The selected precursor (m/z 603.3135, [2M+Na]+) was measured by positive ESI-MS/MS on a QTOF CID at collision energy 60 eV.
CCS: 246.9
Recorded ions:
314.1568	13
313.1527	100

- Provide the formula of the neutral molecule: C16H22N2O3
- Fragment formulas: 313.1527 C16H22N2NaO3+
